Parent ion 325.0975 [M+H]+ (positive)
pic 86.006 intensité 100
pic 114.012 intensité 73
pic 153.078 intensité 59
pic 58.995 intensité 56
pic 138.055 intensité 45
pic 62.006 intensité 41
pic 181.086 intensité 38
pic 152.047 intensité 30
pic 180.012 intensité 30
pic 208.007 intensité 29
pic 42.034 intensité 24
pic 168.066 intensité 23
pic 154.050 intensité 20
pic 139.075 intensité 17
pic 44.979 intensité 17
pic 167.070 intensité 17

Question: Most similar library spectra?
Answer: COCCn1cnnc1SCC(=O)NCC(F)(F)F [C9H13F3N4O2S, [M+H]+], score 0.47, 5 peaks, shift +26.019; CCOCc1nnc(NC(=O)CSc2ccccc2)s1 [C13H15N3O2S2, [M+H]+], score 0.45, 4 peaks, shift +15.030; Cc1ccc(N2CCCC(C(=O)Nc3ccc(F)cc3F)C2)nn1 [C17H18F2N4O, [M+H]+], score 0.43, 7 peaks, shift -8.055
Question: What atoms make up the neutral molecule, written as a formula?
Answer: C13H16N4O4S
Question: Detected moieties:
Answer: amide; methoxy; thioether; benzene ring
Question: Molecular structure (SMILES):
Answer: c1c(NC(=O)CSc2cn[nH]n2)cc(OC)c(OC)c1OC
Question: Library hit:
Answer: 2-(1H-1,2,3-triazol-5-ylsulfanyl)-N-(3,4,5-trimethoxyphenyl)acetamide
Question: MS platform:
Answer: Orbitrap ID-X
Question: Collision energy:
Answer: 60% (normalized)
